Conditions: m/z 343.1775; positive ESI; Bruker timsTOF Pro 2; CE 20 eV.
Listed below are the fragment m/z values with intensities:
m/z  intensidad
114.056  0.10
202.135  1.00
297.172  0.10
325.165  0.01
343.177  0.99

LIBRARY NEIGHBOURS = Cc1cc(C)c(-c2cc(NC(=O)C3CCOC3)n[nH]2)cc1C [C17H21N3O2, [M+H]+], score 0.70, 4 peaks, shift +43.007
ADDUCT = [M+H]+
FORMULA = C18H22N4O3
FRAGMENTS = 297.172 C17H21N4O+, 202.135 C12H16N3+, 114.056 C5H8NO2+
SMILES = Cc1cc(C)cc(-n2nc(NC(=O)C3CCC(C(=O)O)N3)cc2C)c1
